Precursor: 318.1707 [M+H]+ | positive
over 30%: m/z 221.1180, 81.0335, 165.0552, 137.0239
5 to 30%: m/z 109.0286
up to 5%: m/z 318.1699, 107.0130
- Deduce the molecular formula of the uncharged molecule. C18H23NO4
- Peak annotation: 221.1180 C13H17O3+, 165.0552 C9H9O3+, 109.0286 C6H5O2+, 81.0335 C5H5O+
- What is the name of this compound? 3-ethoxy-N-[(furan-2-yl)methyl]-4-(2-methylpropoxy)benzamide
- SMILES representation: CCOc1cc(C(=O)NCc2ccco2)ccc1OCC(C)C
- Instrument: Bruker timsTOF Pro 2
- Which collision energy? stepped 20/40/60 eV
- Collision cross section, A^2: 184.0
